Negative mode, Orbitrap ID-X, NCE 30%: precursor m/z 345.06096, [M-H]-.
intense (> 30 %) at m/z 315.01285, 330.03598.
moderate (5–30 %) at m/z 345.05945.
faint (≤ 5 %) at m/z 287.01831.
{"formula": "C17H14O8", "name": "Axillarin", "smiles": "COc1c(O)cc2oc(-c3ccc(O)c(O)c3)c(OC)c(=O)c2c1O", "main_family": "Asteraceae"}
